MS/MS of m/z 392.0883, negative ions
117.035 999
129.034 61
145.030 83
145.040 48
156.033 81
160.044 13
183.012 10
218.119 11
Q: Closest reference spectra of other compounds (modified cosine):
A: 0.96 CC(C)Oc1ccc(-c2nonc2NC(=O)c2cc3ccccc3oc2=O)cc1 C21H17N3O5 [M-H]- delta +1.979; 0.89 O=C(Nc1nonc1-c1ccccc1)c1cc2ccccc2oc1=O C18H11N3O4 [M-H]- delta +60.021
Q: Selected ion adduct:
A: [M-H]-
Q: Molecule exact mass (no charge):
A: 393.0961
Q: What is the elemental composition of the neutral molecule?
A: C20H15N3O6
Q: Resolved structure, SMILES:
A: COc1ccc(-c2nonc2NC(=O)c2cc3ccccc3oc2=O)cc1OC
Q: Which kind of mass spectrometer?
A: Bruker timsTOF Pro 2
Q: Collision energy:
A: 60 eV
Q: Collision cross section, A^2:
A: 193.6
